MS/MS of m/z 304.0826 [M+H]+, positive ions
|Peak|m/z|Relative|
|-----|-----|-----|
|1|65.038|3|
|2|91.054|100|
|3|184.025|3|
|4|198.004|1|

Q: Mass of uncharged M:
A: 303.0752
Q: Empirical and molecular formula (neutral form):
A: C16H17NOS2
Q: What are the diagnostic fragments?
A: 91.054 = benzyl/tropylium
Q: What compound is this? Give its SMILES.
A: CSc1cc(C)n(Cc2ccccc2)c(=S)c1C(C)=O
Q: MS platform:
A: Orbitrap ID-X
Q: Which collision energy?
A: NCE 60
